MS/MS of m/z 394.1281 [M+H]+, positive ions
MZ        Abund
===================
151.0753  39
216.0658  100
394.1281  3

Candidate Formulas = C10H19F4N7O3S (+0.5 ppm), C14H29ClFNO4S2 (-0.6 ppm), C22H19NO6 (-1.1 ppm), C15H21F6NO2S (+2.8 ppm); 69 CHNOPSFCl formulas within 5 ppm
Formula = C22H19NO6
Smiles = c1ccc2oc(-c3cc(COC(=O)Cc4ccc(OC)c(OC)c4)no3)cc2c1
Instrument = Orbitrap ID-X
Collision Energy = NCE 15%
